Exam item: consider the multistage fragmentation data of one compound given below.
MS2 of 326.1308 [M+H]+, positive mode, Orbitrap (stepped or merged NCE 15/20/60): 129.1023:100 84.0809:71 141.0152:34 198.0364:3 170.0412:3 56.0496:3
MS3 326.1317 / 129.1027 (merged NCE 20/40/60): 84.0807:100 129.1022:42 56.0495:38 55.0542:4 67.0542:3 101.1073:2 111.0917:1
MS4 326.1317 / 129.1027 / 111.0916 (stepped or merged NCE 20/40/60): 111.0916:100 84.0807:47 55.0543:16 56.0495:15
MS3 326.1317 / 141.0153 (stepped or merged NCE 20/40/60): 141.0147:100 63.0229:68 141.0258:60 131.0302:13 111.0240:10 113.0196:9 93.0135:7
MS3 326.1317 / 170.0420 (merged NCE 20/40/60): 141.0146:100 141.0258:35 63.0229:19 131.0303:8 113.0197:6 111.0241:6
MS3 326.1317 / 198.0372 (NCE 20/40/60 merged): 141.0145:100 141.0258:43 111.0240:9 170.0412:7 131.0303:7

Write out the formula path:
C15H18F2N3O3+, minus C9H5F2NO2 gives C6H13N2O+, minus H2O gives C6H11N2+
C15H18F2N3O3+, minus C8H15N3O2 gives C7H3F2O+
C15H18F2N3O3+, minus C7H12N2O2 gives C8H6F2NO+
C15H18F2N3O3+, minus C6H12N2O gives C9H6F2NO2+
Formula	C15H17F2N3O3
Smiles	O=C(CNC(=O)c1ccc(F)c(F)c1)NC1CCCCNC1=O
